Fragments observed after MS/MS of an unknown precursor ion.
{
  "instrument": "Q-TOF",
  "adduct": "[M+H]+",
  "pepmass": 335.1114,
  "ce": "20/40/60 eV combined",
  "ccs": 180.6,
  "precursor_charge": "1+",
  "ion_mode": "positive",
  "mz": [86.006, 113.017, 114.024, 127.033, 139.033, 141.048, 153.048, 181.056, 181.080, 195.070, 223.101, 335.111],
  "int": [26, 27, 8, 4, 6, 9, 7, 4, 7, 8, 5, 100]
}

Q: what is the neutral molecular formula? C14H18N6S2
Suggested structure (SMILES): C1(C)CN(c2nn3cc(C)nc3s2)CCN1c1nc(C)cs1
